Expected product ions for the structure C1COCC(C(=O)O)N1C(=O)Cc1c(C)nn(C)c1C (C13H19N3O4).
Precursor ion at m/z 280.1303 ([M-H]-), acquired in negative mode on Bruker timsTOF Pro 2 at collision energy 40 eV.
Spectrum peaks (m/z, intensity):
108.0458: 60 "C6H6NO-"; 130.0509: 999 "C5H8NO3-"; 134.0478: 145; 149.0726: 108 "C8H9N2O-"; 167.0821: 61
CCS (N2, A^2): 168.7
